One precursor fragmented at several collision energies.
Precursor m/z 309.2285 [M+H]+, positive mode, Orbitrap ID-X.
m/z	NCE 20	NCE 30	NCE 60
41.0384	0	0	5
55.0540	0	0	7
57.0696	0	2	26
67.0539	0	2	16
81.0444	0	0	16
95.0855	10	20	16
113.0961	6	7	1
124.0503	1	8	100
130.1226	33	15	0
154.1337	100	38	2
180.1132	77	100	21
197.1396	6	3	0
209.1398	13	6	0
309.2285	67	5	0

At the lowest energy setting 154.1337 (C8H16N3+) is the base peak; at the highest, 124.0503 (C5H6N3O+) is.
Fragment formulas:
209.1398 C10H17N4O+; 180.1132 C9H14N3O+; 154.1337 C8H16N3+; 130.1226 C7H16NO+; 124.0503 C5H6N3O+; 95.0855 C7H11+; 81.0444 C4H5N2+; 67.0539 C5H7+
Candidate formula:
C16H28N4O2
Structural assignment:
CCCCn1ncc(NC(=O)NCC2CCOC(C)C2)c1C
